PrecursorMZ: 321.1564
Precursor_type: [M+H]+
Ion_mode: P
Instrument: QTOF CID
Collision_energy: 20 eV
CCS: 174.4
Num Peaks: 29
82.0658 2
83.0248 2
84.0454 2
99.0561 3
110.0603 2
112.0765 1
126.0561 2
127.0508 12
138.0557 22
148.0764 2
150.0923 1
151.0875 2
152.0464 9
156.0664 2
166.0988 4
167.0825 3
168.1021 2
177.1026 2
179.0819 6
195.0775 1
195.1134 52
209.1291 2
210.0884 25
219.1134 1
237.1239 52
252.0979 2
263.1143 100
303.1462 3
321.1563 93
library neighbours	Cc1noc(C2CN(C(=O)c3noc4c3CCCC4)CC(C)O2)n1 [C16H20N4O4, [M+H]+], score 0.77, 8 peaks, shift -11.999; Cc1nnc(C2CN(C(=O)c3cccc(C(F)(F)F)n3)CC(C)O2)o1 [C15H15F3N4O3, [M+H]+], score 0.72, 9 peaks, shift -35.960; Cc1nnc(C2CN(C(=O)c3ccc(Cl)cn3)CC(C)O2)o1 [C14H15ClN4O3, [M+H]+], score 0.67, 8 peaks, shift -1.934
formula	C15H20N4O4
precursor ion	C15H21N4O4+
fragments	263.1143 C12H15N4O3+, 237.1239 C12H17N2O3+, 210.0884 C9H12N3O3+, 195.1134 C10H15N2O2+, 138.0557 C7H8NO2+
groups	amide, morpholine
smiles	CCCc1cc(C(=O)N2CC(C)OC(c3nc(C)no3)C2)no1
name	(2R,6R)-2-methyl-6-(3-methyl-1,2,4-oxadiazol-5-yl)-4-(5-propyl-1,2-oxazole-3-carbonyl)morpholine
